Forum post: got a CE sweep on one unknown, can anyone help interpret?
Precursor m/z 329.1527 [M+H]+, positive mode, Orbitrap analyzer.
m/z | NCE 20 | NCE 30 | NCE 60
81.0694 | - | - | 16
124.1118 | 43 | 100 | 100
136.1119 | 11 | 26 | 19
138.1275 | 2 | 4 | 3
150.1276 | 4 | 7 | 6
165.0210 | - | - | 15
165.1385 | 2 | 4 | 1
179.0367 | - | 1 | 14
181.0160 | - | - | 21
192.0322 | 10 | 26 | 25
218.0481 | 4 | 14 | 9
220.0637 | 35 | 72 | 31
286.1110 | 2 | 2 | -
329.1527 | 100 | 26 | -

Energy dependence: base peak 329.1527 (C18H22ClN4+) at low CE -> 124.1118 (C8H14N+) at high CE.
Assign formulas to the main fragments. 220.0637 C11H11ClN3+; 218.0481 C11H9ClN3+; 192.0322 C9H7ClN3+; 165.0210 C8H6ClN2+; 136.1119 C9H14N+; 124.1118 C8H14N+; 81.0694 C6H9+. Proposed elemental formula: C18H21ClN4. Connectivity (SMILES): Clc1ccc2nc(N3CC(N4CC5CCCC5C4)C3)cnc2c1.
